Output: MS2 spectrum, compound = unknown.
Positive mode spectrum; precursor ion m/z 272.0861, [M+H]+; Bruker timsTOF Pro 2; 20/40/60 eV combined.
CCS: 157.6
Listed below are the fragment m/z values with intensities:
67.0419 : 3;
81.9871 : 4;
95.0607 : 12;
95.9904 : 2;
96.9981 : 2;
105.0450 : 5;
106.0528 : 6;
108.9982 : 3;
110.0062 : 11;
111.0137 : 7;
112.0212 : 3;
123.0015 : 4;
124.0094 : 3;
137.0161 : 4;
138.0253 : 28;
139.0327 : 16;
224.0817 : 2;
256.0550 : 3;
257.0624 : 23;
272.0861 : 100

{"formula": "C14H13N3OS", "smiles": "COc1ccccc1-c1nc(-c2cnn(C)c2)cs1", "name": "2-(2-methoxyphenyl)-4-(1-methyl-1H-pyrazol-4-yl)-1,3-thiazole"}
